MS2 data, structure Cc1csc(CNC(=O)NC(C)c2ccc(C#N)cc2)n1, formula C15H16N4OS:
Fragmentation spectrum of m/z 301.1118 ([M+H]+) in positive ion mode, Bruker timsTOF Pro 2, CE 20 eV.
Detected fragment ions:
    112.0219=75
    129.0486=100
    155.0279=33
Collision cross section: 173.1
